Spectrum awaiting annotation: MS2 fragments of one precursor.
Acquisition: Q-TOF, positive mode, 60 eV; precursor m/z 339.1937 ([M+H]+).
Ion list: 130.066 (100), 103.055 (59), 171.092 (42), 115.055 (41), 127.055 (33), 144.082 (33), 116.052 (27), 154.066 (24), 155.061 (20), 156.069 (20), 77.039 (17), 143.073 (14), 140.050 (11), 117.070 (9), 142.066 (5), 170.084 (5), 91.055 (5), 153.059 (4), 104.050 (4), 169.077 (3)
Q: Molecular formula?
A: C18H22N6O
Q: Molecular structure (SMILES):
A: Cn1cc(CN2CCC(O)(Cn3ccnn3)C2)c(-c2ccccc2)n1
Q: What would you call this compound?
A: 1-[(1-methyl-3-phenyl-1H-pyrazol-4-yl)methyl]-3-[(1H-1,2,3-triazol-1-yl)methyl]pyrrolidin-3-ol
